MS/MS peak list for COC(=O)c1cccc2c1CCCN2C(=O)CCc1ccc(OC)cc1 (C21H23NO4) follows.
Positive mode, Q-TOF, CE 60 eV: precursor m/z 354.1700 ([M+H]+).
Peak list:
s, >30% at m/z 121.0651.
m, 5-30% at m/z 91.0548; 132.0813; 77.0392; 78.0466; 164.0714.
w, <5% at m/z 160.0760; 120.0814; 106.0418; 132.0447.
CCS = 187.1
